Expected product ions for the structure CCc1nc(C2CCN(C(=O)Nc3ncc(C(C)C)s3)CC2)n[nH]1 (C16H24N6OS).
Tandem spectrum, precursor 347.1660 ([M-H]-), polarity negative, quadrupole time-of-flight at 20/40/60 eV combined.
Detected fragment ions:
Minor: 122.072 [C6H8N3-] 135.081. Intermediate: 164.107 177.115 [C9H13N4-]. Dominant: 179.130 [C9H15N4-].
